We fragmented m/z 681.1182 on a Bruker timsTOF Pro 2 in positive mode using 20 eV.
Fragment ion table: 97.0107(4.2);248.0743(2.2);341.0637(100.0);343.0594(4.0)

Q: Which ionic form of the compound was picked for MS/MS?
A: [2M+H]+
Q: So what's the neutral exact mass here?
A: 340.0551
Q: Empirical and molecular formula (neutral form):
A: C14H16N2O4S2
Q: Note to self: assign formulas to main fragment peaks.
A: 97.0107 C5H5S+
Q: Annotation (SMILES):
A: CNS(=O)(=O)c1cc(C(=O)N(Cc2ccsc2)C2CC2)co1
